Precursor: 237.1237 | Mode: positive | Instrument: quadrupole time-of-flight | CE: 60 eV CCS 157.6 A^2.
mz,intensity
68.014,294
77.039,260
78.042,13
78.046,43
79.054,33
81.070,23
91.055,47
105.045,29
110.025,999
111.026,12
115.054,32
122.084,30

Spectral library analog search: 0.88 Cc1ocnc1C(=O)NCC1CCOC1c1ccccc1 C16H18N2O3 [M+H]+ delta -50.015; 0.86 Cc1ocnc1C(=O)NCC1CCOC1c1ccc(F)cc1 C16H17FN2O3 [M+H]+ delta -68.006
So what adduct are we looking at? [M+H-H2O]+
Q: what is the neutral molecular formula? C12H18N2O4
In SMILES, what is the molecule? N(CC(CC(C)C)C(=O)O)C(=O)c1ncoc1C
What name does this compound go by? 4-methyl-2-{[(5-methyl-1,3-oxazol-4-yl)formamido]methyl}pentanoic acid
